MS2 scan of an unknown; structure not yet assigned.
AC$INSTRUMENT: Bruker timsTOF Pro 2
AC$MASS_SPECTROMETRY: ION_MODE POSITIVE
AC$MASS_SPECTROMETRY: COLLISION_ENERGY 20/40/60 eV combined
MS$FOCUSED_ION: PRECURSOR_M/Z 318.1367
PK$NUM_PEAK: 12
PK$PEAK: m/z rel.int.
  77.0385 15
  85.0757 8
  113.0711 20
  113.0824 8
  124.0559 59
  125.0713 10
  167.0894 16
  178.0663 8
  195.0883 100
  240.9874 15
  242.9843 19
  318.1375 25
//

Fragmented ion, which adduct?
[M+H]+
Parent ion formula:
C15H17FN5O2+
Can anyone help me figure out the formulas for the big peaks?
195.0883 C8H11N4O2+, 178.0663 C10H9FNO+, 124.0559 C7H7FN+, 113.0824 C4H9N4+, 77.0385 C6H5+
m/z 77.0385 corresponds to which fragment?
C6H5+
The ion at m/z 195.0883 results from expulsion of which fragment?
C7H6FN
Anyone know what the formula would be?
C15H16FN5O2
Structural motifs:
amide; lactam; benzene ring; aryl fluoride
Write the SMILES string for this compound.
Cc1c(NC(=O)C2CC(=O)N(c3ccccc3F)C2)nnn1C
